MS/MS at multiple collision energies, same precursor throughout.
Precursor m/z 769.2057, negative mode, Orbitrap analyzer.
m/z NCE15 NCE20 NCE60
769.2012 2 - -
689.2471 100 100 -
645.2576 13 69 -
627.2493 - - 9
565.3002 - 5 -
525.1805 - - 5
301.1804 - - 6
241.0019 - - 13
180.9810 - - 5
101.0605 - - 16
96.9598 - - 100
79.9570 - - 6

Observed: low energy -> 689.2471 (C31H45O15S-) base peak; high energy -> 96.9598 (HO4S-) base peak.
{"adduct": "[M-H]-", "fragments": "689.2471 C31H45O15S-; 645.2576 C30H45O13S-; 101.0605 C5H9O2-; 96.9598 HO4S-", "formula": "C31H46O18S2", "np_class": "Terpenoids / Diterpenoids / Norkaurane diterpenoids", "smiles": "C=C1C2CCC3C4(C)CC(OC5OC(CO)C(OS(=O)(=O)O)C(OS(=O)(=O)O)C5OC(=O)CC(C)C)CC(C(=O)O)(C(=O)O)C4CCC3(C2)C1O", "name": "Carboxyatractyloside"}
